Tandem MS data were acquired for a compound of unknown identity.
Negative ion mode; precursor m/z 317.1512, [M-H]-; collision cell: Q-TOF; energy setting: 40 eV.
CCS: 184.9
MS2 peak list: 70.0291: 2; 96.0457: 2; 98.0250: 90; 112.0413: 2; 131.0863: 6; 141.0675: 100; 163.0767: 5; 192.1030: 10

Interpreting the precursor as [M-H]- gives M = 317.1512 + 1.0073, i.e. 318.1585 Da.
33 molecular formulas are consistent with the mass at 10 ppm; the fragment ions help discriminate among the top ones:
C10H22N8O2S -0.5 ppm, 100%
C17H22N2O4 +1.6 ppm, 100%
C14H23FN2O5 -2.0 ppm, 100%
C12H23ClN6O2 +4.3 ppm, 100%
Parsimony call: C17H22N2O4 (+1.6 ppm, RDBE 8) beats C10H22N8O2S, which covers the fragments equally but needs more heteroatom kinds.
Assigned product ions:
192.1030 C11H14NO2-, loss of C6H7NO2
163.0767 C10H11O2-, loss of C7H10N2O2
141.0675 C6H9N2O2-, loss of C11H12O2
131.0863 C10H11-, loss of C7H10N2O4
98.0250 C4H4NO2-, loss of C13H17NO2
The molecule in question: 3-[(1-methyl-5-oxopyrrolidin-3-yl)formamido]-2-[(3-methylphenyl)methyl]propanoic acid (C17H22N2O4), SMILES Cc1cccc(CC(CNC(=O)C2CC(=O)N(C)C2)C(=O)O)c1.
